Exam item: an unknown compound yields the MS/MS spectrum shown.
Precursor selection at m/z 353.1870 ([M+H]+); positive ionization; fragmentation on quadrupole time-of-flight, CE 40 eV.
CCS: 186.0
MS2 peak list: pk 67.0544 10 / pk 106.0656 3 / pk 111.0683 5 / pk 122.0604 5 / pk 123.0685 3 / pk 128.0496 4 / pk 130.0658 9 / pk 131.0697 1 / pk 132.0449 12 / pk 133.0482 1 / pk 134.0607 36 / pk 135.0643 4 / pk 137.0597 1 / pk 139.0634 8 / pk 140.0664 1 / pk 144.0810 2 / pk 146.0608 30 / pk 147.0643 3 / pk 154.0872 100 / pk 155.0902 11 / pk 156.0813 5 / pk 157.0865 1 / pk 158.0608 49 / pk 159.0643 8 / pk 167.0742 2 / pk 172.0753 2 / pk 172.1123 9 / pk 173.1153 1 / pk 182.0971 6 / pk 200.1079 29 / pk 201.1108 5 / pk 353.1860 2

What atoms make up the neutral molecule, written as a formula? C21H24N2O3
Molecular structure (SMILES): c12ccccc1C1(CCC(Nc3cc(OC)cc(OC)c3)CC1)C(=O)N2
